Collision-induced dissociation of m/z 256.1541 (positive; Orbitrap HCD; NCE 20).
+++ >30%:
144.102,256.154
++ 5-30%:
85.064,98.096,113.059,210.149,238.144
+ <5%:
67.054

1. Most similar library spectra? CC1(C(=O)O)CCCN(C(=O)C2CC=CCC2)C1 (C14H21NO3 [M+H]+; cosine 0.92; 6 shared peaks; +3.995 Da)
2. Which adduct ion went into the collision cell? [M+H]+
3. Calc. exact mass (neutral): 255.1471
4. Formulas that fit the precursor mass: C11H23F2NOS (-0.1 ppm), C13H21NO4 (-0.9 ppm), C8H22ClN5O2 (+2.4 ppm), C7H22N5O3P (+3.1 ppm), C14H22FNS (+4.4 ppm)
5. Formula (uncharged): C13H21NO4
6. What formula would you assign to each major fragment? 238.144 C13H20NO3+, 210.149 C12H20NO2+, 144.102 C7H14NO2+, 98.096 C6H12N+, 85.064 C5H9O+
7. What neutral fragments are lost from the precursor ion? H2O (water) to 238.144, CH2O2 (formic acid (or H2O + CO)) to 210.149
8. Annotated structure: CC1CCCN(C(=O)C2CCCOC2)C1C(=O)O
